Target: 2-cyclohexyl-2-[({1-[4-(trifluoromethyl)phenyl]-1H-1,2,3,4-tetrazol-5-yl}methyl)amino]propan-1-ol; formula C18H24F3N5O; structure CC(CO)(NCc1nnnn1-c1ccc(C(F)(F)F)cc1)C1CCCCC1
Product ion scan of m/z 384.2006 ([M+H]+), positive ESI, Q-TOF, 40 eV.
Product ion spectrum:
244.0813 / 141
215.0549 / 999
199.0486 / 96
187.0487 / 123
172.0378 / 33
170.1545 / 39
167.0423 / 44
145.0268 / 23
123.1178 / 133
81.0709 / 188
79.0553 / 24
